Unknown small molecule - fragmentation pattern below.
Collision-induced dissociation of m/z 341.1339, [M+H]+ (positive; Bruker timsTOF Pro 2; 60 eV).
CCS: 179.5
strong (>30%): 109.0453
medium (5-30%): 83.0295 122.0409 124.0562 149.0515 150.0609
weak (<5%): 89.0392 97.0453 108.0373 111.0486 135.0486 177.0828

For [M+H]+ the neutral molecule weighs 341.1339 - 1.0073 = 340.1266.
Of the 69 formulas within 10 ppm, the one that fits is C16H21FN2O3S (+2.7 ppm, RDBE 7).
How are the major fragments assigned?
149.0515 C8H6FN2+, loss of C8H16O3S
135.0486 C5H11O2S+, loss of C11H11FN2O
109.0453 C7H6F+, loss of C9H16N2O3S; fluorobenzyl
Substructures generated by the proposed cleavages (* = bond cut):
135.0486 *S(=O)(=O)CCC(C)C
109.0453 *Cc1ccc(F)cc1
The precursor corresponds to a C16H21FN2O3S species with structure CC(C)CCS(=O)(=O)C(C)c1nc(Cc2ccc(F)cc2)no1.
